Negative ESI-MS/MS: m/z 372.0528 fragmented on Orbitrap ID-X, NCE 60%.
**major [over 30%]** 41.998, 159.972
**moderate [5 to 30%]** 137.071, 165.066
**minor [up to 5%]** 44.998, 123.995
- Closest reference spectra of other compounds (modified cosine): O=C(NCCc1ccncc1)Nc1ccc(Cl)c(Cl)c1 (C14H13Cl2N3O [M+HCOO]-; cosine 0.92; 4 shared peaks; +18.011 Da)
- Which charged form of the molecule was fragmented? [M+HCOO]-
- Identify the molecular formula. C14H15Cl2N3O2
- RDB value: 8
- Report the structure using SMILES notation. Cn1cccc1C(O)CNC(=O)Nc1ccc(Cl)c(Cl)c1
